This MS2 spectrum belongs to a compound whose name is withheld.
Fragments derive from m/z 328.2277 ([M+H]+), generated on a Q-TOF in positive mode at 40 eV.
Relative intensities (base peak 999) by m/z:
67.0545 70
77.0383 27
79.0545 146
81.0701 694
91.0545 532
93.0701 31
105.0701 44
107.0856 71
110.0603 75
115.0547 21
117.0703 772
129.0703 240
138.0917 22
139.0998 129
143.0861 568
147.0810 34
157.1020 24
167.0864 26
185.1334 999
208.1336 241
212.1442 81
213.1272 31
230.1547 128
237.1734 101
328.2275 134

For [M+H]+ the neutral molecule weighs 328.2277 - 1.0073 = 327.2204.
Filtering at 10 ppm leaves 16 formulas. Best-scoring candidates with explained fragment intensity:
C14H29N7S -0.3 ppm, 53%
C21H29NO2 +1.8 ppm, 100%
C14H26FN7O +6.5 ppm, 61%
Most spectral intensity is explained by C21H29NO2; it sits at +1.8 ppm with RDBE 8.
Interpretation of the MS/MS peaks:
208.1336 C12H18NO2+, loss of C9H12
185.1334 C14H17+, loss of C7H13NO2
129.0703 C10H9+, loss of C11H21NO2
117.0703 C9H9+, loss of C12H21NO2
91.0545 C7H7+, loss of C14H23NO2; benzyl/tropylium
81.0701 C6H9+, loss of C15H21NO2
79.0545 C6H7+, loss of C15H23NO2
Structural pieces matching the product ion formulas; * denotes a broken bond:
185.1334 *C1(Cc2ccccc2)CC2CCC1C2
91.0545 *Cc1ccccc1
79.0545 *c1ccccc1
Note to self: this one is O=C(NC1CCC(O)CC1)C1(Cc2ccccc2)CC2CCC1C2, C21H29NO2.
